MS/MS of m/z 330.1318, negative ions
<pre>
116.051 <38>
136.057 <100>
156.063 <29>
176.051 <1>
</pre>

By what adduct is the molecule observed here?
[M-H]-
Formulas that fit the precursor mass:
C19H19F2NO2 (+2.1 ppm), C12H26ClNO7 (-2.1 ppm), C16H26ClNO2S (+5.4 ppm), C25H17N (+9.0 ppm); 48 CHNOPSFCl formulas within 10 ppm
What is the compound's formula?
C19H19F2NO2
Proposed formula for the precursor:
C19H18F2NO2-
Give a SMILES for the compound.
CC(F)(F)c1cccc(NC(=O)CC2OCCc3ccccc32)c1
Name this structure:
N-[3-(1,1-difluoroethyl)phenyl]-2-(3,4-dihydro-1H-2-benzopyran-1-yl)acetamide
Instrument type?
Bruker timsTOF Pro 2
Which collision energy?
60 eV
Collision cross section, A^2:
182.0
